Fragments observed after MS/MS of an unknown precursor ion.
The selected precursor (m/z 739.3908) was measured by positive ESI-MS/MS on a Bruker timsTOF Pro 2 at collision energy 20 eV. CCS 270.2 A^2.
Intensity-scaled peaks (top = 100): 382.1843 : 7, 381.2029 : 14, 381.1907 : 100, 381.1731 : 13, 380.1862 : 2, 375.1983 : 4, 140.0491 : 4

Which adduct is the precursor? [2M+Na]+. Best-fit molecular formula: C19H26N4O3. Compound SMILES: c1c2c(cc(OCC)c1OCC)CCN(C(=O)c1c(C)nn(C)c1N)C2.
